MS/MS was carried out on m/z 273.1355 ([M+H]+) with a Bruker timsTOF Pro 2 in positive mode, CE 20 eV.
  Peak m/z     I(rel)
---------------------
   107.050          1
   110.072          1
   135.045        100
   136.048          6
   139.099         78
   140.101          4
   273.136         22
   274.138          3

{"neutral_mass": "272.1273", "precursor_ion": "C14H17N4O2+", "fragments": "139.099 C6H11N4+, 135.045 C8H7O2+", "formula": "C14H16N4O2", "rdbe": "9", "groups": "amide; phenol; benzene ring; pyrrolidine", "name": "2-methyl-4-[3-(4H-1,2,4-triazol-3-yl)pyrrolidine-1-carbonyl]phenol", "smiles": "N1(C(=O)c2ccc(O)c(C)c2)CCC(c2nnc[nH]2)C1"}
